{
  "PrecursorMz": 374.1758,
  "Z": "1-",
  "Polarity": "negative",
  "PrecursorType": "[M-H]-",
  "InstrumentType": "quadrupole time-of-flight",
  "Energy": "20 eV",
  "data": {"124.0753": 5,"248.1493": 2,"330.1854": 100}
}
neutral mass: 375.1828
candidate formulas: C16H29N3O5S (+0.8 ppm), C13H27F2N3O7 (+3.7 ppm), C20H21N7O (+6.2 ppm), C10H27FN7O5P (+9.4 ppm); 66 CHNOPSFCl formulas within 10 ppm
formula: C16H29N3O5S
fragments: 330.1854 C15H28N3O3S-; 124.0753 C7H10NO-
neutral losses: CO2 (carbon dioxide) to 330.1854
smiles: CCCN(CCC)S(=O)(=O)N1CCN(C(=O)C2(C(=O)O)CCC2)CC1
